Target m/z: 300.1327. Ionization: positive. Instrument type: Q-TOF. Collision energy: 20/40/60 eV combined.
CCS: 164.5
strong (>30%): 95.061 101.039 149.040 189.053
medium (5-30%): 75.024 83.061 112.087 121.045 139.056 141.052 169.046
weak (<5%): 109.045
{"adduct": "[M+H]+", "neutral_mass": "299.1245", "precursor_ion": "C14H17F3N3O+", "fragments": "189.053 C9H8F3O+; 149.040 C9H6FO+; 139.056 C8H8FO+; 121.045 C8H6F+; 112.087 C5H10N3+", "diagnostic_ions": "109.045 = fluorobenzyl", "formula": "C14H16F3N3O", "rdbe": "7", "groups": "secondary amine; benzene ring; pyrazole; aryl fluoride", "smiles": "CC(NCc1ccnn1C)c1ccc(F)cc1OC(F)F"}
